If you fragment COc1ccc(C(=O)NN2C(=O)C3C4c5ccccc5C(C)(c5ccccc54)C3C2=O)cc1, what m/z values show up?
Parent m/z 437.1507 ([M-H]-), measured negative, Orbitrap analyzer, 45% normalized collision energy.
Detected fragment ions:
INTENSE, 30-100%: 96.0084 [C4H2NO2-]; 245.0556 [C12H9N2O4-]; 288.1021 [C19H14NO2-]
FAINT, 0-5%: 258.0699
